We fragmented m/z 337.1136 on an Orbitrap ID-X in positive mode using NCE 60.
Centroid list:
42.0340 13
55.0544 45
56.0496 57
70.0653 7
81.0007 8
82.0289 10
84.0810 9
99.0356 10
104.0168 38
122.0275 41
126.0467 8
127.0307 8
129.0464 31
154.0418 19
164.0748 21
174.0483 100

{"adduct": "[M+H]+", "formula": "C12H18F2N4O3S", "smiles": "CC1CCN(C(=O)Nc2cnn(CC(F)F)c2)CCS1(=O)=O"}
